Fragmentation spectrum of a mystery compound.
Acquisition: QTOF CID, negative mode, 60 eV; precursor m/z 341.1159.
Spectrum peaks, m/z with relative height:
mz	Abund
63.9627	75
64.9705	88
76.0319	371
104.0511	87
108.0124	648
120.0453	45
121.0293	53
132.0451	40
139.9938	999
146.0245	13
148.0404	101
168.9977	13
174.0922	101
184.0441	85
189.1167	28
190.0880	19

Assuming [M-H]-, what neutral mass results? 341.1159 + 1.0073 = 342.1232 Da.
Of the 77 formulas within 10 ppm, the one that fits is C15H22N2O5S (-5.2 ppm, RDBE 6).
Subformula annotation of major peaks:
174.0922 C11H12NO-, loss of C4H9NO4S
148.0404 C8H6NO2-, loss of C7H15NO3S
139.9938 C6H4O2S-, loss of C9H17N2O3
108.0124 C2H6NO2S-, loss of C13H15NO3
104.0511 C7H6N-, loss of C8H15NO5S
76.0319 C6H4-, loss of C9H17N2O5S
64.9705 HO2S-, loss of C15H20N2O3
Observed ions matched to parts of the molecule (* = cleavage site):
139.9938 *c1ccc(S(*)(=O)=O)cc1
108.0124 *S(=O)(=O)N(C)C
76.0319 *c1ccc(*)cc1
Answer: C15H22N2O5S, CN(C)S(=O)(=O)c1ccc(C(=O)NC(C(=O)O)C(C)(C)C)cc1
